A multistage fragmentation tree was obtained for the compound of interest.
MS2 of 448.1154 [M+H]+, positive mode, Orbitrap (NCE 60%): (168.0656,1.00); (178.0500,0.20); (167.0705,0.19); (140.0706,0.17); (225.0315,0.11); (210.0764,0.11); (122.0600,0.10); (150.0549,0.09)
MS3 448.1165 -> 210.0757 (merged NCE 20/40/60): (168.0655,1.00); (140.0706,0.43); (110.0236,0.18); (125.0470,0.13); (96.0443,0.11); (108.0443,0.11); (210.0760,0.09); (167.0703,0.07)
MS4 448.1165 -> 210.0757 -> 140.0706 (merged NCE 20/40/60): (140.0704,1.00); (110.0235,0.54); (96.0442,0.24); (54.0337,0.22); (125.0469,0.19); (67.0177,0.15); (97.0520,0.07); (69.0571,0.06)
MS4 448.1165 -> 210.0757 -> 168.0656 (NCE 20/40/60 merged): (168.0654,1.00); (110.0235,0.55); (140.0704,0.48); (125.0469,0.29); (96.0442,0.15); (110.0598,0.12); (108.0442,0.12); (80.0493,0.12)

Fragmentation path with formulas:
C22H23ClNO7+ -(C12H11ClO3)-> C10H12NO4+ -(C3H2O2)-> C7H10NO2+
C22H23ClNO7+ -(C12H11ClO3)-> C10H12NO4+ -(C2H2O)-> C8H10NO3+
{"formula": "C22H22ClNO7", "smiles": "COc1cc(NC(=O)COc2cc3oc(=O)c(C)c(C)c3cc2Cl)cc(OC)c1OC"}
